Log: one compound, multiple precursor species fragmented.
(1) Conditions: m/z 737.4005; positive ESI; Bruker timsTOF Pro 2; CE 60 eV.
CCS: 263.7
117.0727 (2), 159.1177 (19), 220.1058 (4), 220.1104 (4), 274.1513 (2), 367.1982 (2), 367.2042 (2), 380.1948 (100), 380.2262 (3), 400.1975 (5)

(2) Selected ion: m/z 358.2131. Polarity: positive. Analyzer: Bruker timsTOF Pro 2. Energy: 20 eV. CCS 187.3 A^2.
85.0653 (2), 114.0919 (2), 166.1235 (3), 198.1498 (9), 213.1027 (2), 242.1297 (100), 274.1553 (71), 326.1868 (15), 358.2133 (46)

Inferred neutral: 357.2056 from 737.4005 as [2M+Na]+, 357.2058 from 358.2131 as [M+H]+
- Empirical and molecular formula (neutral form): C20H27N3O3
- Assign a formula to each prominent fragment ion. from the [2M+Na]+ precursor, 380.1948 C20H27N3NaO3+; 220.1058 C9H15N3NaO2+
- Best-matching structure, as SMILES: N1(C(=O)C(C)CC)CCC(OC)(c2nc(Cc3ccccc3)no2)CC1
